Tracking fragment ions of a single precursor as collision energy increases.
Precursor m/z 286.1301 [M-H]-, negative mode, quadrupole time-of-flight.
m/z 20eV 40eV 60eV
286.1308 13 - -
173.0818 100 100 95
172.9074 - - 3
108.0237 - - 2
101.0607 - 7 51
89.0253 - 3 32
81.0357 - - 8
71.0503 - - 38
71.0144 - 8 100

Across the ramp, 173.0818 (C8H13O4-) is the base peak at the low end and 71.0144 (C3H3O2-) at the high end.
- Major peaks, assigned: 173.0818 C8H13O4-; 101.0607 C5H9O2-; 89.0253 C3H5O3-; 71.0503 C4H7O-; 71.0144 C3H3O2-
- Chemical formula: C13H21NO6
- Structural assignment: OC(=O)C1COCCN1C(=O)C(C)OCC1CCCO1
